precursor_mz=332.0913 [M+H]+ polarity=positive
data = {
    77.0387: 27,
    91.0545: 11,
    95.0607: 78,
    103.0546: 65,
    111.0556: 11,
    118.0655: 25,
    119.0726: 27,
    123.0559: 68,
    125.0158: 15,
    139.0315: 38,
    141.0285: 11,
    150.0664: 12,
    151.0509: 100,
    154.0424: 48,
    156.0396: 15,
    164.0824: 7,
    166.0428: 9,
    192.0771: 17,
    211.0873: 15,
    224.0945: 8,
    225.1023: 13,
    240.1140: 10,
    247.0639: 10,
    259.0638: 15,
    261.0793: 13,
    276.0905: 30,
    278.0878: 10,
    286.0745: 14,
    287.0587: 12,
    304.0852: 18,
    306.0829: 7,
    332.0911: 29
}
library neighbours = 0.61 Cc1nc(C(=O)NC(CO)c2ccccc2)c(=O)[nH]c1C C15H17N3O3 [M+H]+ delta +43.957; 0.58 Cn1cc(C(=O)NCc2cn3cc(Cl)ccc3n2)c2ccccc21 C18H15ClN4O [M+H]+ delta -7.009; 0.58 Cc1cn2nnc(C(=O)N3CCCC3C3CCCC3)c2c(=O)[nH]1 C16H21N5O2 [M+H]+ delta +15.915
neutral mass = 331.0836
candidate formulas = C10H11F2N7O4 (-0.1 ppm), C15H14ClN5O2 (+1.3 ppm), C10H17ClF3N5S (-1.5 ppm), C11H15FN5O4P (-1.6 ppm), C11H12F3N7S (+4.0 ppm); 75 CHNOPSFCl formulas within 10 ppm
formula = C15H14ClN5O2
fragments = 154.0424 C8H9ClN+, 139.0315 C8H8Cl+, 103.0546 C8H7+
diagnostic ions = 125.0158 = chlorobenzyl; 91.0545 = benzyl/tropylium; 77.0387 = phenyl
smiles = Cc1cn2nnc(C(=O)NCCc3ccccc3Cl)c2c(=O)[nH]1
instrument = Bruker timsTOF Pro 2
collision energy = 20/40/60 eV combined
ccs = 171.9
